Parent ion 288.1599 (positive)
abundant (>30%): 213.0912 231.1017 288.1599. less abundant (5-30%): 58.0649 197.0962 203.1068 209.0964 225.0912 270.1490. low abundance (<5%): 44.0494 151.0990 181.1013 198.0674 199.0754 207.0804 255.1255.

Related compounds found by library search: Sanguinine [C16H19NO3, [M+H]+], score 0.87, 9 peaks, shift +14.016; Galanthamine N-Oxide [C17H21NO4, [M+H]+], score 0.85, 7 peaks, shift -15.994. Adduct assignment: [M+H]+. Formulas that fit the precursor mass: C10H21N7OS (-0.7 ppm), C8H23FN5O3P (+1.3 ppm), C12H24F3NOS (-1.6 ppm), C17H21NO3 (+1.7 ppm), C12H22ClN5O (+4.7 ppm); 10 CHNOPSFCl formulas within 5 ppm. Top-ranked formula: C17H21NO3. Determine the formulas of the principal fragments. 270.1490 C17H20NO2+, 231.1017 C14H15O3+, 225.0912 C15H13O2+, 213.0912 C14H13O2+, 58.0649 C3H8N+. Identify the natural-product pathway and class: Alkaloids / Tyrosine alkaloids / Amarylidaceae alkaloids. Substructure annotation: alcohol, methoxy, tertiary amine, benzene ring. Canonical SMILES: COc1ccc2c3c1OC1CC(O)C=CC31CCN(C)C2. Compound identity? galanthamine. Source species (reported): Narcissus confusus, Lycoris sanguinea, Lycoris radiata, Leucojum aestivum, among others. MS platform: Orbitrap ID-X. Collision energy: NCE 30.
